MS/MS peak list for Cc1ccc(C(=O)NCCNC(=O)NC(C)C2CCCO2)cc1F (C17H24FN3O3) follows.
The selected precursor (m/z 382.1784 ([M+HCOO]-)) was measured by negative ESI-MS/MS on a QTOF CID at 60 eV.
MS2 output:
mz           abundance
195.1050     3
195.0965     8
195.0907     10
109.0460     100
89.0397      22
85.0412      6
